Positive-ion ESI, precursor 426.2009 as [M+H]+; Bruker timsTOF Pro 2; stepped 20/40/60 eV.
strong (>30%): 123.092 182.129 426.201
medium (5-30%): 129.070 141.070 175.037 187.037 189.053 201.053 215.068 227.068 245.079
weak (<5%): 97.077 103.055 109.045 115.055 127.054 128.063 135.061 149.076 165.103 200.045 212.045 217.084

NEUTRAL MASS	425.1926
FORMULA	C21H26F3N3O3
RDBE	9
NAME	3-(3,5-dimethyl-1H-pyrazol-4-yl)-N-{4-[3-(trifluoromethoxy)phenyl]oxan-4-yl}butanamide
SMILES	Cc1n[nH]c(C)c1C(C)CC(=O)NC1(c2cccc(OC(F)(F)F)c2)CCOCC1
